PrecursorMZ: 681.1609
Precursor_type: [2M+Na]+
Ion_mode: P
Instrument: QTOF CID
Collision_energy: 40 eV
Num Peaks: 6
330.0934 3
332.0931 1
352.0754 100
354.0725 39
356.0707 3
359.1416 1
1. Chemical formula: C15H20ClNO3S
